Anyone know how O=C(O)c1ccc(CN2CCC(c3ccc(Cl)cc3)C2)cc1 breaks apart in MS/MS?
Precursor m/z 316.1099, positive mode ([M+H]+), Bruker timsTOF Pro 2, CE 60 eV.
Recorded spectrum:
                    mz relative abundance (%)                    ion
--------------------------------------------------------------------
              107.0498                    100                 C7H7O+
               77.0396                     26                  C6H5+
              135.0447                     16                C8H7O2+
               79.0552                      6                  C6H7+
              128.0625                      2                 C10H8+
Collision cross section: 182.2
